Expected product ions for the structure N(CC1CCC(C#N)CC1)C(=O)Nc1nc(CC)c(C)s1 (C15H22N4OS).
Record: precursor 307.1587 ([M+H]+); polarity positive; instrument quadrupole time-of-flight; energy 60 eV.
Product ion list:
strong (>30%): 128.041 [C5H8N2S+] 143.065 [C6H11N2S+]
medium (5-30%): 95.061 [C5H7N2+] 101.042 109.077 [C6H9N2+] 116.053 127.033 [C5H7N2S+] 169.044 [C7H9N2OS+]
